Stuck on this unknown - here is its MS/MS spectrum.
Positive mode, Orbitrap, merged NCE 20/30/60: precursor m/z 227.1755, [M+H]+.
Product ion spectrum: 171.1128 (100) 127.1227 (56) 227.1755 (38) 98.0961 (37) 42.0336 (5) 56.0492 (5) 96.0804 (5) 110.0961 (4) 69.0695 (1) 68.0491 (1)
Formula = C12H22N2O2
Smiles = C1N(C(=O)OC(C)(C)C)CC12CCNCC2
